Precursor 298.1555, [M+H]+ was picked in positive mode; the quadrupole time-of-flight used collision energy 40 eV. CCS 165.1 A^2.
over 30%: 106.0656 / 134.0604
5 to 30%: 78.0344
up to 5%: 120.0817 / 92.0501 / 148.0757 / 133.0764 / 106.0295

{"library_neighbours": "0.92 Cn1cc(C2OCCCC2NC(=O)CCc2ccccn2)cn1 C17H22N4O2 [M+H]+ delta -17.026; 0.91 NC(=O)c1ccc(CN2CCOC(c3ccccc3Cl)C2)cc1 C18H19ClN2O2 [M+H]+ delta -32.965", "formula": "C17H19N3O2", "fragments": "134.0604 C8H8NO+, 106.0656 C7H8N+, 78.0344 C5H4N+", "groups": "amide, pyridine", "smiles": "O=C(CCc1ccccn1)NC1CCOC1c1cccnc1"}
